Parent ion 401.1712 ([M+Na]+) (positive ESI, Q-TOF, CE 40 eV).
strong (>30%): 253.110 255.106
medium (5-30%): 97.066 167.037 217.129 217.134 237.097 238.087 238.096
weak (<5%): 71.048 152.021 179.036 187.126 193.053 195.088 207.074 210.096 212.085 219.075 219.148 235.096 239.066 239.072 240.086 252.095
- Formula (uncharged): C19H27ClN4O2
- Functional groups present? alcohol, aniline nitrogen, benzene ring, piperidine, aryl chloride
- Structure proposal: C(C)(C)(C)c1nc(CNc2cc(Cl)ccc2N2CCC(CO)CC2)no1
